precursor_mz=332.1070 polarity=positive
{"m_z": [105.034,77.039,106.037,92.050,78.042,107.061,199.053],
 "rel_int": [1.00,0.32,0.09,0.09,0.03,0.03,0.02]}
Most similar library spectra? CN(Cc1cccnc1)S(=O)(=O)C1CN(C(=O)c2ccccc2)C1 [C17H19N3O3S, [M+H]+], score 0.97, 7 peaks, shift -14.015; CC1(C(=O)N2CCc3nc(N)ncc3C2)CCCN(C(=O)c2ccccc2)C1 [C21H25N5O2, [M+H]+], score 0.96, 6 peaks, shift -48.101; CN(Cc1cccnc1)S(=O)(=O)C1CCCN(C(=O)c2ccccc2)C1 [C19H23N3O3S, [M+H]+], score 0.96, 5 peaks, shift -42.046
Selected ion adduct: [M+H]+
Formulas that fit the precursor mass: C16H17N3O3S (+2.0 ppm), C11H24Cl2N3O2P (+4.2 ppm), C10H18N7O2PS (+5.1 ppm), C17H18NO4P (+7.2 ppm); 67 CHNOPSFCl formulas within 10 ppm
Empirical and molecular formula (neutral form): C16H17N3O3S
Identify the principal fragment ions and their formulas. 105.034 C7H5O+, 92.050 C6H6N+, 77.039 C6H5+
Name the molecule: 1-benzoyl-N-[(pyridin-3-yl)methyl]azetidine-3-sulfonamide
Top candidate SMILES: O=C(c1ccccc1)N1CC(S(=O)(=O)NCc2cccnc2)C1
MS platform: Bruker timsTOF Pro 2
Energy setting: 40 eV
CCS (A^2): 172.7
